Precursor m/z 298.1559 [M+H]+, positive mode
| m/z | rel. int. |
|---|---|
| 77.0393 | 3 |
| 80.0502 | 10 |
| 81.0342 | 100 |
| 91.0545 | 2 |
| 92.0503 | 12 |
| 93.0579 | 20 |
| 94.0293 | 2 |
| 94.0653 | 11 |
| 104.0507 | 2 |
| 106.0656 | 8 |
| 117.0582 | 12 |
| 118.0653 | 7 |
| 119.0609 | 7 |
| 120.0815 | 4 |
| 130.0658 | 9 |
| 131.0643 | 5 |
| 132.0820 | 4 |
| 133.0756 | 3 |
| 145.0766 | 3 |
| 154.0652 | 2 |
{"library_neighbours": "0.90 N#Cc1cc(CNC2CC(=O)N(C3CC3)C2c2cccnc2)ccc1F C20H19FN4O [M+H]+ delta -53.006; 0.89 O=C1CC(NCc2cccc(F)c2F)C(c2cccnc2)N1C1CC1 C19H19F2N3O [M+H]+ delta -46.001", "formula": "C17H19N3O2", "fragments": "117.0582 C8H7N+, 94.0653 C6H8N+, 93.0579 C6H7N+, 92.0503 C6H6N+, 81.0342 C5H5O+", "rdbe": "10", "name": "(4R,5S)-1-cyclopropyl-4-{[(furan-2-yl)methyl]amino}-5-(pyridin-3-yl)pyrrolidin-2-one", "smiles": "O=C1CC(NCc2ccco2)C(c2cccnc2)N1C1CC1", "instrument": "Bruker timsTOF Pro 2", "collision_energy": "60 eV", "ccs": "170.8"}
